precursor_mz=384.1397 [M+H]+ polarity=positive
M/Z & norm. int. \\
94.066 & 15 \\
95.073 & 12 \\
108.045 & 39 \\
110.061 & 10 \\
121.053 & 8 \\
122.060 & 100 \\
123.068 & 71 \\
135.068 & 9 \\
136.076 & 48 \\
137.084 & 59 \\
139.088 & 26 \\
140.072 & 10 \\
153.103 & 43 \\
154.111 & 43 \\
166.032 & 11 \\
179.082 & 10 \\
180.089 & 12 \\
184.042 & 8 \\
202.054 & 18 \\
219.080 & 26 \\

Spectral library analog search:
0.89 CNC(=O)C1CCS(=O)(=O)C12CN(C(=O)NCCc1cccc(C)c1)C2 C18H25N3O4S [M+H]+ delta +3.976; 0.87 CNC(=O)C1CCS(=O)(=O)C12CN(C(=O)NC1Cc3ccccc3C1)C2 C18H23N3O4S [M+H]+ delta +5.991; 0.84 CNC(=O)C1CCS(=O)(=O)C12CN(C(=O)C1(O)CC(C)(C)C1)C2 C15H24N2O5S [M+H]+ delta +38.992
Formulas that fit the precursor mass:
C11H26N7O2PS2 (-0.7 ppm), C17H22FN3O4S (+2.4 ppm), C16H25F3NO2PS (+7.4 ppm); 113 CHNOPSFCl formulas within 10 ppm
Best-fit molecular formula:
C17H22FN3O4S
Candidate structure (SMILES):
CNC(=O)C1CCS(=O)(=O)C12CN(C(=O)NCCc1cccc(F)c1)C2
Instrument:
Bruker timsTOF Pro 2
Energy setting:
40 eV
Collision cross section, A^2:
184.5
